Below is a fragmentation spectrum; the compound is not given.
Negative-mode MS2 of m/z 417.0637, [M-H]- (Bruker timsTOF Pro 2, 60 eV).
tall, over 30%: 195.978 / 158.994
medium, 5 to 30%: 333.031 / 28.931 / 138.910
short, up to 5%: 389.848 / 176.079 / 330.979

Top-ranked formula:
C18H15ClF4N2O3
Propose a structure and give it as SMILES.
O=C(Cn1cc(C(F)(F)F)cc(Cl)c1=O)NC1CCCOc2ccc(F)cc21
